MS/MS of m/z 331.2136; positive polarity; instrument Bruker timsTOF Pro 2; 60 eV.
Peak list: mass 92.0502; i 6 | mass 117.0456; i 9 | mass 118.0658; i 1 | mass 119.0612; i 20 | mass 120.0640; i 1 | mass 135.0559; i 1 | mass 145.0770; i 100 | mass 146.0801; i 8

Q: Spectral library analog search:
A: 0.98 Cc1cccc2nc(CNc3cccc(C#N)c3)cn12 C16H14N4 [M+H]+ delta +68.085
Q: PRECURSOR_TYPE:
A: [M+H]+
Q: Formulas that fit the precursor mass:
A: C10H28ClFN8O (+1.4 ppm), C18H26N4O2 (+2.3 ppm), C13H26F4N4O (+6.2 ppm); 20 CHNOPSFCl formulas within 10 ppm
Q: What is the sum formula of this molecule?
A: C18H26N4O2
Q: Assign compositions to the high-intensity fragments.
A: 145.0770 C9H9N2+; 119.0612 C7H7N2+; 117.0456 C7H5N2+; 92.0502 C6H6N+
Q: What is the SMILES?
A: Cc1cccc2nc(CNC(=O)N3CCOCC3CC(C)C)cn12
